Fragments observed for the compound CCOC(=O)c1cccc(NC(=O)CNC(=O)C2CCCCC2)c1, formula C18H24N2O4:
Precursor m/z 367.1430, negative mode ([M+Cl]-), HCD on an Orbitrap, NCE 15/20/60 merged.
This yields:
STRONG: [164.0708 / 331.1657]
MEDIUM: [135.0318 / 166.0865 / 221.0921 / 367.1419]
WEAK: [91.0421]
